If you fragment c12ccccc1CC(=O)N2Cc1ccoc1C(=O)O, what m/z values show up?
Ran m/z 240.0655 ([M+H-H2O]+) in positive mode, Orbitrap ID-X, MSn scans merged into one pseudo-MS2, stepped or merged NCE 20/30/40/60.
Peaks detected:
65.0385|12 (C5H5+)
91.0541|44 (C7H7+)
95.0126|2 (C5H3O2+)
128.0620|5
129.0697|7
139.0542|9
154.0650|3 (C11H8N+)
156.0807|7 (C11H10N+)
157.0646|2
167.0492|5 (C12H7O+)
184.0756|19 (C12H10NO+)
194.0600|23 (C13H8NO+)
212.0705|100 (C13H10NO2+)
240.0652|23 (C14H10NO3+)
